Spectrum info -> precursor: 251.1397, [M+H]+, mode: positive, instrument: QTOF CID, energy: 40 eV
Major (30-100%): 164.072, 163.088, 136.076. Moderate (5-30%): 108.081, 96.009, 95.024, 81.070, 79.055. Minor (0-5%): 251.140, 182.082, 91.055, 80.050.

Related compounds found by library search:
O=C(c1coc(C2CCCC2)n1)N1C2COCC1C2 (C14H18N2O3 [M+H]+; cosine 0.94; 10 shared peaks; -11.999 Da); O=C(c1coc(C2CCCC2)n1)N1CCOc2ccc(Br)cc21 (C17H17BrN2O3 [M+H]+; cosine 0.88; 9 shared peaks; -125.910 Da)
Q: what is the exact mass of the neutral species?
250.1317
Which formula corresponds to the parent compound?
C13H18N2O3
Annotated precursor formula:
C13H19N2O3+
Annotate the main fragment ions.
164.072 C9H10NO2+, 163.088 C9H11N2O+, 136.076 C8H10NO+, 108.081 C7H10N+, 96.009 C4H2NO2+, 95.024 C4H3N2O+, 80.050 C5H6N+
Annotated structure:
O=C(NC1CCOC1)c1coc(C2CCCC2)n1
Best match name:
2-cyclopentyl-N-(oxolan-3-yl)-1,3-oxazole-4-carboxamide
